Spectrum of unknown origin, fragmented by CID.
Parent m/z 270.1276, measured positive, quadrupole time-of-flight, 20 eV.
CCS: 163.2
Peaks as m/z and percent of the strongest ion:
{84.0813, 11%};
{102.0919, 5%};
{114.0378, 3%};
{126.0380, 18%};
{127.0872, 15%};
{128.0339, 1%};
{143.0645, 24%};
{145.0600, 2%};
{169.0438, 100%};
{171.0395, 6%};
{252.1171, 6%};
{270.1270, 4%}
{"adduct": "[M+H]+", "neutral_mass": "269.1198", "precursor_ion": "C12H20N3O2S+", "fragments": "169.0438 C7H9N2OS+, 143.0645 C6H11N2S+, 126.0380 C6H8NS+", "formula": "C12H19N3O2S", "rdbe": "5", "groups": "alcohol; urea; thiazole", "smiles": "Cc1cnc(CCNC(=O)NCC(O)C2CC2)s1"}
